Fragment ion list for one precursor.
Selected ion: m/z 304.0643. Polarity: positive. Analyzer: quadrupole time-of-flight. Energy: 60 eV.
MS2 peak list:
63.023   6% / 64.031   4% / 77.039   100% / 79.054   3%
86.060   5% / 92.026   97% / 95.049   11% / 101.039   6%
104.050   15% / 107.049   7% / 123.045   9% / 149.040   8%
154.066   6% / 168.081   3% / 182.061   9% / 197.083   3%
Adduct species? [M+H-NH3]+
So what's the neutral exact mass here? 320.0831
Q: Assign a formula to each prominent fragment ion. 107.049 C7H7O+; 104.050 C7H6N+; 95.049 C6H7O+; 92.026 C6H4O+; 79.054 C6H7+; 77.039 C6H5+; 64.031 C5H4+; 63.023 C5H3+
Give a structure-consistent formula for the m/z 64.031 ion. C5H4+
Which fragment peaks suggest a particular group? 77.039 = phenyl
Elemental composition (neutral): C15H16N2O4S
Unsaturation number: 9
Key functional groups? amide, methoxy, aniline nitrogen, sulfonamide, benzene ring
2D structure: COc1ccc(S(=O)(=O)N(C)c2ccccc2C(N)=O)cc1
Compound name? 2-(N-methyl-4-methoxybenzenesulfonamido)benzamide
